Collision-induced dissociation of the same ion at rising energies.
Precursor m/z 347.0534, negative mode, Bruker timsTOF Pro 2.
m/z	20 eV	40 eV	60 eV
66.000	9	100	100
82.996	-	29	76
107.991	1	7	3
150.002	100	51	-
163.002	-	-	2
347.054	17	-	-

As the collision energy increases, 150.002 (C7H4NOS-) gives way to 66.000 (C3NO-) as the dominant ion.
Determine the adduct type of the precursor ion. [M-H]-. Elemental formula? C16H16N2O3S2. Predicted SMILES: c1(C)cc(S(C)(=O)=O)ccc1NCc1ncc(-c2cccs2)o1.
